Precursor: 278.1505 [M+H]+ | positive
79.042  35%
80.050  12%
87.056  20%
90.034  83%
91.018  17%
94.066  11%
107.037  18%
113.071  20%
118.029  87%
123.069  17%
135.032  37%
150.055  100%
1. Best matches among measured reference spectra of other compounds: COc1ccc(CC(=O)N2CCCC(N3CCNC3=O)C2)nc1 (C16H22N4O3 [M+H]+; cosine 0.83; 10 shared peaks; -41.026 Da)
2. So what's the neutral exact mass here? 277.1426
3. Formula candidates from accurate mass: C14H19N3O3 (+2.1 ppm), C9H19F4N3O2 (+6.8 ppm), C12H16FN7 (-6.8 ppm), C14H19F4N (-7.7 ppm), C14H22ClF2N (+8.4 ppm); 11 CHNOPSFCl formulas within 10 ppm
4. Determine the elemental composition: C14H19N3O3
5. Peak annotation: 150.055 C8H8NO2+, 118.029 C7H4NO+, 90.034 C6H4N+
6. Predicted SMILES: COc1cc(CC(=O)N2CCNC(=O)CC2C)ccn1
7. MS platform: Bruker timsTOF Pro 2
8. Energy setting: 60 eV
9. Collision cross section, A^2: 159.6
